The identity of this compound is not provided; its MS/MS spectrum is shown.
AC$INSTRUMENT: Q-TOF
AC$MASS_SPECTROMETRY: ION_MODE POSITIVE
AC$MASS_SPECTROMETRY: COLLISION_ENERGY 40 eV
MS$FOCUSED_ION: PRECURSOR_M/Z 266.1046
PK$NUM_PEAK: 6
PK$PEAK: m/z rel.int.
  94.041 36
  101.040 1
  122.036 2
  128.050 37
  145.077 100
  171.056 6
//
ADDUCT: [M+H]+
FORMULA: C14H11N5O
SMILES: Nc1nccnc1C(=O)Nc1ccc2ccccc2n1
